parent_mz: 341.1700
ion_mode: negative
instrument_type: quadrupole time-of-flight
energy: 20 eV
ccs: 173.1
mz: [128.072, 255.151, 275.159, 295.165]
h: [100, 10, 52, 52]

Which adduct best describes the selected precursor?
[M+HCOO]-
What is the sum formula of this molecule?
C13H23F3N2O2
Fragmentation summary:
295.165 C13H22F3N2O2-; 255.151 C13H20FN2O2-; 128.072 C6H10NO2-
Propose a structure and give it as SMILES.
CC(C)C(CO)NC(=O)NC(C1CCCC1)C(F)(F)F
